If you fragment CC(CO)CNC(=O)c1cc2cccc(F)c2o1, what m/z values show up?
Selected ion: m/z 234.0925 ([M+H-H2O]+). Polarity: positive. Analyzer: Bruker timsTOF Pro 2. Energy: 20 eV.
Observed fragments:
# Peak m/z	Rel. Int.
163.020	100
234.093	64
192.046	19
180.047	8
Ion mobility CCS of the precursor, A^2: 148.6
